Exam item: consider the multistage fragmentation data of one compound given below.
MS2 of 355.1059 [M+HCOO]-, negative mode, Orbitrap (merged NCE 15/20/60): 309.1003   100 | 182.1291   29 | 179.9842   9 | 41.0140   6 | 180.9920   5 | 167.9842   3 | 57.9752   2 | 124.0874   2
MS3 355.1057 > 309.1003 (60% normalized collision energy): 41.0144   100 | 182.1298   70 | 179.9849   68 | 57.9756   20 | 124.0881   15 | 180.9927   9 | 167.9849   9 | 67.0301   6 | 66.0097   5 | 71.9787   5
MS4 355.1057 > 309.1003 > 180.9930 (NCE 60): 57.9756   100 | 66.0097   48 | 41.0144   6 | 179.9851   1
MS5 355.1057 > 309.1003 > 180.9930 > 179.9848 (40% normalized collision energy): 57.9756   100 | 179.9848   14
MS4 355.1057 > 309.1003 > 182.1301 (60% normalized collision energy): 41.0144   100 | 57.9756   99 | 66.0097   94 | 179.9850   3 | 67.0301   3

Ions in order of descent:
C12H18F3N4O3S- -(CH2O2)-> C11H16F3N4OS-
Formula	C11H17F3N4OS
Smiles	CC1(C)CN(CCNc2nc(C(F)(F)F)ns2)CCO1
